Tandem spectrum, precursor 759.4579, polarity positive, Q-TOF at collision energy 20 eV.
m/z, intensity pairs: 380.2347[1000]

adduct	[2M+H]+
neutral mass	379.2260
formula	C23H29N3O2
fragments	380.2347 C23H30N3O2+
